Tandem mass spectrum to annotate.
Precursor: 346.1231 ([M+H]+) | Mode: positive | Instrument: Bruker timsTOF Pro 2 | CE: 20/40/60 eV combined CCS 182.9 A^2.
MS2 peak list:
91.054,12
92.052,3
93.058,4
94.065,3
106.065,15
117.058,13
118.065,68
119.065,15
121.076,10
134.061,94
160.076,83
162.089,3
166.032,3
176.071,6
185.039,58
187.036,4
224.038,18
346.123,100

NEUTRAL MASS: 345.1147
PRECURSOR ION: C17H20N3O3S+
FRAGMENTS: 160.076 C10H10NO+; 134.061 C8H8NO+; 118.065 C8H8N+
DIAGNOSTIC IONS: 91.054 = benzyl/tropylium
FORMULA: C17H19N3O3S
RDBE: 10
GROUPS: amide; sulfonamide; benzene ring; pyridine
SMILES: CC(=O)N1CCc2cc(S(=O)(=O)NCCc3ccccn3)ccc21
